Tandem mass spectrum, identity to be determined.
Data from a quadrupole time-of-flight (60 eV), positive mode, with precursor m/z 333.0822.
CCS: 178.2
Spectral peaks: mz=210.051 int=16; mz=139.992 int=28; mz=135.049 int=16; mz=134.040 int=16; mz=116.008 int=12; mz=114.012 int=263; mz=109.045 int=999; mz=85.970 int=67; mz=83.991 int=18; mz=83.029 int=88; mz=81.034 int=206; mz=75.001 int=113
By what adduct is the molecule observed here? [M+H]+
What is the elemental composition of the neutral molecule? C15H13FN4O2S
Elucidated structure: O=C(NCc1ccco1)Nc1nnc(Cc2ccc(F)cc2)s1
